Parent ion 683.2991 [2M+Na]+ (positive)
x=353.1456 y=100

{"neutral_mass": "330.1555", "formula": "C16H21F3N2O2", "instrument": "Bruker timsTOF Pro 2", "collision_energy": "40 eV", "ccs": "255.0"}
